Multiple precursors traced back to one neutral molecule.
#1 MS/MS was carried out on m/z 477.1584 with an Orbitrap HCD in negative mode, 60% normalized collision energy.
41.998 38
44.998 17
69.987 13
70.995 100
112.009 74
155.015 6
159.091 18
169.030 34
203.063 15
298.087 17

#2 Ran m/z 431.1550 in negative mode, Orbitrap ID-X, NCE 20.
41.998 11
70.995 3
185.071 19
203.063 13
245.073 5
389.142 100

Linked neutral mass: 432.1602 from 477.1584 as [M+HCOO]-; 432.1623 from 431.1550 as [M-H]-
1. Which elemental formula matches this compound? C24H24N4O2S
2. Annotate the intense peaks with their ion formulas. from the [M+HCOO]- precursor, 159.091 C10H11N2-; 112.009 C4H4N2S-; 41.998 CNO-
3. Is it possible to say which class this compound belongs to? Indoles
4. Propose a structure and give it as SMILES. CC(=O)N(Cc1ccccc1)c1nc(C)c(C(=O)NCCc2c[nH]c3ccccc23)s1
5. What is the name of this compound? 2-[acetyl(benzyl)amino]-N-[2-(1H-indol-3-yl)ethyl]-4-methyl-1,3-thiazole-5-carboxamide
